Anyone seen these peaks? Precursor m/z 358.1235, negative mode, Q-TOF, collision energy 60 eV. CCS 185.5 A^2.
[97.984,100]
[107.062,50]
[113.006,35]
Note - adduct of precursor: [M-H]-
What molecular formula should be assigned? C18H21N3O3S
Top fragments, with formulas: 113.006 C5H5OS-, 107.062 C6H7N2-
Structure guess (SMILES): COc1csc(C(=O)N2CCCC(C(=O)Nc3ccc(C)cn3)C2)c1
